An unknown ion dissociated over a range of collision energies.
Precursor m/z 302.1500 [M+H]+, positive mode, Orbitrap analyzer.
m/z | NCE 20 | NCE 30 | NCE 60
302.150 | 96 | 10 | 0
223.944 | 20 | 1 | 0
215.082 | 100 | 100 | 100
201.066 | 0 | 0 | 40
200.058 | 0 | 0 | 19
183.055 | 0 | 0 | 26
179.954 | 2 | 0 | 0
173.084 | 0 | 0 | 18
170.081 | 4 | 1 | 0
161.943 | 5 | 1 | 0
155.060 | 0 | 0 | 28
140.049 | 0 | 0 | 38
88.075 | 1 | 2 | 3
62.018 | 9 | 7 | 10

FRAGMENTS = 215.082 C12H11N2O2+; 201.066 C11H9N2O2+; 200.058 C11H8N2O2+; 183.055 C11H7N2O+; 173.084 C11H11NO+; 155.060 C10H7N2+; 140.049 C10H6N+
FORMULA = C16H19N3O3
SMILES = COc1cc(CNC(=O)N2CCOCC2)c2ccccc2n1
